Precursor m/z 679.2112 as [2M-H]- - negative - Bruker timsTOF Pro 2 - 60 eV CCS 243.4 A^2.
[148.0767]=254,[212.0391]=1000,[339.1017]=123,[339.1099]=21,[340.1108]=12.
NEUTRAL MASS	340.1093
FORMULA	C15H20N2O5S
FRAGMENTS	339.1017 C15H19N2O5S-, 212.0391 C9H10NO3S-, 148.0767 C9H10NO-
SMILES	CC(=O)Nc1cc(S(=O)(=O)N2CCCCC2C(=O)O)ccc1C
